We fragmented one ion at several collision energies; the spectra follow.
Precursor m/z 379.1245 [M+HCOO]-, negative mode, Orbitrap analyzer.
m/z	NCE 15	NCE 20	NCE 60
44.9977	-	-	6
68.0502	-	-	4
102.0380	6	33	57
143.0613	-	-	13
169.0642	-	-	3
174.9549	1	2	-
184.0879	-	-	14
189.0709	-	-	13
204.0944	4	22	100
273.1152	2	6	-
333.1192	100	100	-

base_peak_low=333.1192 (C16H18FN4OS-); base_peak_high=204.0944 (C11H11FN3-)
Q: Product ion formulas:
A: 333.1192 C16H18FN4OS-, 204.0944 C11H11FN3-, 184.0879 C11H10N3-, 102.0380 C4H8NS-
Q: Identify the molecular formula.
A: C16H19FN4OS
Q: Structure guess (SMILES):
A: Cc1cc(C)n(-c2ccc(NC(=O)N3CCSCC3)cc2F)n1
